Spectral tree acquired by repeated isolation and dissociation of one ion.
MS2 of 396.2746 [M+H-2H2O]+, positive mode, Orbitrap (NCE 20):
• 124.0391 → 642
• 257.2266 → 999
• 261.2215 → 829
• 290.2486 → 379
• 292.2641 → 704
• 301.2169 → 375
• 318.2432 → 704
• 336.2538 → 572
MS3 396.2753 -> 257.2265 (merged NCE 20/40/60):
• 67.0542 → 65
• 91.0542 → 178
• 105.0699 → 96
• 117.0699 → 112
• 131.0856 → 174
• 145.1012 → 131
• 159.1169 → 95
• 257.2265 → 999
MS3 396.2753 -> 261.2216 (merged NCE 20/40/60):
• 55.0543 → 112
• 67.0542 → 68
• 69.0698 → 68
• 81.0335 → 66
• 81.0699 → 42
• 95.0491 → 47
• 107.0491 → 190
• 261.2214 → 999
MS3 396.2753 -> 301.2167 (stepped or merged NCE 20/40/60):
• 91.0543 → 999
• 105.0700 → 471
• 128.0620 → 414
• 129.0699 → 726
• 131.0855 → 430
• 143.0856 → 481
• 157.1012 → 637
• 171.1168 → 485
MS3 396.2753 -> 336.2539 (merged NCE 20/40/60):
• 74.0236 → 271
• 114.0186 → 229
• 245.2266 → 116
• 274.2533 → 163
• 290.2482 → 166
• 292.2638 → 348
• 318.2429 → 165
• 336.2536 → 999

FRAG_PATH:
C22H38NO5+ -(C4H9NO4)-> C18H29O+
C22H38NO5+ -(C2H4O2)-> C20H34NO3+
- Which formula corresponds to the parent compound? C22H41NO7
- Class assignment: Sphingolipids / Ceramides
- NP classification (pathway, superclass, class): Fatty acids / Sphingolipids
- Assigned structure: CCCCCCC(O)CCCCCCC=CC(O)C(O)C(O)C(NC(C)=O)C(=O)O
- Name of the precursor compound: Sphingofungin D
- State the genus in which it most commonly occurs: Aspergillus
